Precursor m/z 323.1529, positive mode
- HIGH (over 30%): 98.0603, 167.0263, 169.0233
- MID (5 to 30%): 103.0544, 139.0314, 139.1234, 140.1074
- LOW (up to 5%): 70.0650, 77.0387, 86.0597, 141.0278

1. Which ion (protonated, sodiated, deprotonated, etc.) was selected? [M+H]+
2. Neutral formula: C17H23ClN2O2
3. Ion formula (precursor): C17H24ClN2O2+
4. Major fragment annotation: 167.0263 C9H8ClO+; 140.1074 C8H14NO+; 139.0314 C8H8Cl+; 103.0544 C8H7+; 98.0603 C5H8NO+
5. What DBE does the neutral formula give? 7
6. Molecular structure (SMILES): Cc1cc(C(=O)NC(C)CCN2CCCC2=O)c(Cl)cc1C
7. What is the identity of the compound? 2-chloro-4,5-dimethyl-N-[4-(2-oxopyrrolidin-1-yl)butan-2-yl]benzamide
8. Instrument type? Bruker timsTOF Pro 2
9. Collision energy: 40 eV
10. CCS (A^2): 178.5
